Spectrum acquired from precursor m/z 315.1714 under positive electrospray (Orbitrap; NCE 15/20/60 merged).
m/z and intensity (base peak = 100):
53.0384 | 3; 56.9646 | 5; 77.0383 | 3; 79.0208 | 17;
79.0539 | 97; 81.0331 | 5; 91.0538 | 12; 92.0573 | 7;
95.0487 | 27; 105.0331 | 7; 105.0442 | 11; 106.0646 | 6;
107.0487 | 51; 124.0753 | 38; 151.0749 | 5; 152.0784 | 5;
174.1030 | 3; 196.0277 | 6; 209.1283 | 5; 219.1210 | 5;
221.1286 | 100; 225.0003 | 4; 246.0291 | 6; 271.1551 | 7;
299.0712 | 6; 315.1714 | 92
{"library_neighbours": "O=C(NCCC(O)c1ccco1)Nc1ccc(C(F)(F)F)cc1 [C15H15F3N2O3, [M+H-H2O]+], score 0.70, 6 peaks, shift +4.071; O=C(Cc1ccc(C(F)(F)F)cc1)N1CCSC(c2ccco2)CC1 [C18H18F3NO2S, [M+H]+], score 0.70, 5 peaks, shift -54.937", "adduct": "[M+H-H2O]+", "neutral_mass": "332.1736", "candidate_formulas": "C11H21F5N6 (-0.3 ppm), C11H24N8O2S (+1.2 ppm), C21H23F3 (-1.5 ppm), C18H24N2O4 (+3.3 ppm), C16H21FN6O (-4.2 ppm); 17 CHNOPSFCl formulas within 5 ppm", "formula": "C18H24N2O4", "diagnostic_ions": "77.0383 = phenyl", "rdbe": "8", "smiles": "CCCCOc1ccc(NC(=O)NCCC(O)c2ccoc2)cc1"}
